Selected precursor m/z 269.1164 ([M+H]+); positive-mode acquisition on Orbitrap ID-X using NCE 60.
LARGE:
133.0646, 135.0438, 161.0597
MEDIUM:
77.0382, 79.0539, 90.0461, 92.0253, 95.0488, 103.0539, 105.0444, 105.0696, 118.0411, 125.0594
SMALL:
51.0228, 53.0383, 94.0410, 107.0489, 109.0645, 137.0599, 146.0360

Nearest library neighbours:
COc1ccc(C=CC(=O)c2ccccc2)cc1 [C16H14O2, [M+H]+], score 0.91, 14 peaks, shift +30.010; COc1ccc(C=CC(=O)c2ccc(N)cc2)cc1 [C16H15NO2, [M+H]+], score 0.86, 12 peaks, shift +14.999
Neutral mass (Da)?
268.1099
Formula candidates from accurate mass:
C12H17ClN4O (+0.1 ppm), C7H14F2N6O3 (-1.6 ppm), C15H18F2S (-2.3 ppm), C17H16O3 (-3.1 ppm); 12 CHNOPSFCl formulas within 5 ppm
Best-fit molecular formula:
C17H16O3
Major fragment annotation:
161.0597 C10H9O2+; 135.0438 C8H7O2+; 133.0646 C9H9O+; 118.0411 C8H6O+; 103.0539 C8H7+; 95.0488 C6H7O+; 79.0539 C6H7+; 77.0382 C6H5+
Degrees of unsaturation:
10
Class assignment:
Linear 1,3-diarylpropanoids / Chalcones and dihydrochalcones
Detected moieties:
ketone; methoxy; benzene ring
Compound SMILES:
COc1ccc(C=CC(=O)c2ccc(OC)cc2)cc1
Compound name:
4,4'-Dimethoxychalcone
